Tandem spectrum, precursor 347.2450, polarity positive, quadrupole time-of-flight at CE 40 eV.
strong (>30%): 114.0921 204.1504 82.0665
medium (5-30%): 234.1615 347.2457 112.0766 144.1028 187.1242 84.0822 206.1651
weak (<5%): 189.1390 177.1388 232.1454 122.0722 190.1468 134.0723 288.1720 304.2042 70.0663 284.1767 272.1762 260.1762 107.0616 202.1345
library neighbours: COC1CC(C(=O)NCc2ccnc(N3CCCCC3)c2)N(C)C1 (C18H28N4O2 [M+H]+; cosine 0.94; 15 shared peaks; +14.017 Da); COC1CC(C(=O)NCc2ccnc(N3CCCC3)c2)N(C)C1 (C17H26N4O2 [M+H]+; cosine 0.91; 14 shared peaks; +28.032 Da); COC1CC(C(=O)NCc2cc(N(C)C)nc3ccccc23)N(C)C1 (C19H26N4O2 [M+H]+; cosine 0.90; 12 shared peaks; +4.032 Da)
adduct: [M+H]+
candidate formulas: C19H30N4O2 (+2.4 ppm), C19H38OS2 (+3.8 ppm), C24H30N2 (-9.2 ppm); 16 CHNOPSFCl formulas within 10 ppm
formula: C19H30N4O2
groups: amide, methoxy, tertiary amine, pyridine, pyrrolidine
smiles: COC1CC(C(=O)NCc2ccnc(N3CCCCCC3)c2)N(C)C1
